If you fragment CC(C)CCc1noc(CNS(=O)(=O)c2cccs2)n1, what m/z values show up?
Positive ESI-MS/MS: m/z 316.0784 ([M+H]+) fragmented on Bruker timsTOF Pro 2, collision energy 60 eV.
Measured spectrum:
| mass/charge | I | annotation |
| ---: | ---: | ---: |
| 146.9578 | 1.000 | C4H3O2S2+ |
| 98.9907 | 0.952 |  |
| 113.1082 | 0.827 | C6H13N2+ |
| 82.9959 | 0.692 | C4H3S+ |
| 96.0818 | 0.687 |  |
| 81.0582 | 0.481 |  |
| 80.0508 | 0.289 |  |
| 98.0846 | 0.108 | C5H10N2+ |
| 77.0395 | 0.102 |  |
| 79.0547 | 0.100 |  |
| 97.0770 | 0.092 | C5H9N2+ |
| 94.0666 | 0.086 |  |
CCS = 171.7
